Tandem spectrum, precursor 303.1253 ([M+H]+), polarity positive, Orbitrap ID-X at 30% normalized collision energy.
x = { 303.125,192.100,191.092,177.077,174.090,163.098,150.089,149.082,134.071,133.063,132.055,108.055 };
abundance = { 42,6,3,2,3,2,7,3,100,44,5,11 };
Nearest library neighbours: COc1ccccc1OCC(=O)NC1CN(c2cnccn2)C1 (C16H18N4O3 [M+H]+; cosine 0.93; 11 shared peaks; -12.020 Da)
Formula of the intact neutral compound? C15H15FN4O2
What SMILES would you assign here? O=C(COc1ccc(F)cc1)NC1CN(c2cnccn2)C1
